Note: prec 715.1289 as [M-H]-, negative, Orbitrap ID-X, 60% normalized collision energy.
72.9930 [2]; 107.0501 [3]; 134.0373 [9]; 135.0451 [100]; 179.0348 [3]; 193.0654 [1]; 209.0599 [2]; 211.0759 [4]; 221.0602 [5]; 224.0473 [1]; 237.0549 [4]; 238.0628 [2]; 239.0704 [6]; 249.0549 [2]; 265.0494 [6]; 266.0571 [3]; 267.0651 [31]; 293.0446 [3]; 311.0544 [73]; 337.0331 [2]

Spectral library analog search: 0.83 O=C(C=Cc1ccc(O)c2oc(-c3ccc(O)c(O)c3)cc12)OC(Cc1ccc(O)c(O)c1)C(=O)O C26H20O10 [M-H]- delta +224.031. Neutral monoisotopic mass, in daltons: 716.1377. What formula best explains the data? C36H28O16. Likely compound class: Phenylpropanoids and polyketides / 2-arylbenzofuran flavonoids. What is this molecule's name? Schizotenuin A. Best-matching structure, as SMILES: O=C(C=Cc1cc(O)c2oc(-c3ccc(O)c(O)c3)c(C(=O)OC(Cc3ccc(O)c(O)c3)C(=O)O)c2c1)OC(Cc1ccc(O)c(O)c1)C(=O)O. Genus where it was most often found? Lycopus.
